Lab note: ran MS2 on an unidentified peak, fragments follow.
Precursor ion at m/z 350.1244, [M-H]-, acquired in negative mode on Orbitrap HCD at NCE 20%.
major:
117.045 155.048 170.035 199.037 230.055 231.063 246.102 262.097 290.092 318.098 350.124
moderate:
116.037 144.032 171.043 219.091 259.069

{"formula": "C18H17N5O3", "smiles": "COC(=O)C(Cc1ccccc1)NC(=O)c1cccc(-n2cnnn2)c1"}
